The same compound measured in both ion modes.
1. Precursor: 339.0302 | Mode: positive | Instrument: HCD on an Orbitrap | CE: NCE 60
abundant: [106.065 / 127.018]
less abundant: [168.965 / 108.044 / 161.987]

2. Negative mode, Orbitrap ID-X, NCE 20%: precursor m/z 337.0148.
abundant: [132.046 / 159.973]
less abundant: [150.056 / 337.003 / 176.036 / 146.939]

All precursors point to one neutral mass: 338.0229 from 339.0302 as [M+H]+, 338.0221 from 337.0148 as [M-H]-.
FORMULA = C15H12Cl2N2O3
FRAGMENTS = from the [M-H]- precursor, 176.036 C9H6NO3-; 159.973 C6H4Cl2N-; 150.056 C8H8NO2-; 132.046 C8H6NO-
SMILES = O=C(O)Cc1ccc(NC(=O)Nc2ccc(Cl)cc2Cl)cc1
